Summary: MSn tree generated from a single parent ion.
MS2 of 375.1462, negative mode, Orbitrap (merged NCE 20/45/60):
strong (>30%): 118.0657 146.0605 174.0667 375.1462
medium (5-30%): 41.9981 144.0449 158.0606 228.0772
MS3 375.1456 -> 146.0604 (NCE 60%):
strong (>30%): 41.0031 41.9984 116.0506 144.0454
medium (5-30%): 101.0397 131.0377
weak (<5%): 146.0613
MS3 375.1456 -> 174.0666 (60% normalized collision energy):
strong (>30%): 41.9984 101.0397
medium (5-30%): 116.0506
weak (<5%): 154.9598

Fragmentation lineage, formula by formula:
C21H19N4O3- -(C12H11N3O2)-> C9H8NO-
C21H19N4O3- -(C12H11NO2)-> C9H8N3O-
By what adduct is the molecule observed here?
[M-H]-
Neutral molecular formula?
C21H20N4O3
Structure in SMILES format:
O=C(CCC1Cc2ccccc2NC1=O)Nc1c(-c2ccccc2)[nH][nH]c1=O
Annotated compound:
3-(2-oxo-1,2,3,4-tetrahydroquinolin-3-yl)-N-(3-oxo-5-phenyl-2,3-dihydro-1H-pyrazol-4-yl)propanamide
